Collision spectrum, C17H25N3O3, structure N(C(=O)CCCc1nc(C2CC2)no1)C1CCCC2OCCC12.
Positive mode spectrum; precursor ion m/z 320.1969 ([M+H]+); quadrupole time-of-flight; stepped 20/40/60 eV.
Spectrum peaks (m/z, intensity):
{320.197, 100} C17H26N3O3+,{302.187, 3} C17H24N3O2+,{196.109, 17} C9H14N3O2+,{179.082, 32} C9H11N2O2+,{151.087, 5} C8H11N2O+,{142.123, 2} C8H16NO+,{137.072, 3} C7H9N2O+,{125.097, 12} C8H13O+,{125.072, 3} C6H9N2O+,{107.086, 11} C8H11+,{95.087, 2} C7H11+,{91.055, 5} C7H7+,{83.062, 7} C4H7N2+,{81.071, 5} C6H9+,{79.055, 13} C6H7+,{77.039, 3} C6H5+
CCS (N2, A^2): 180.2
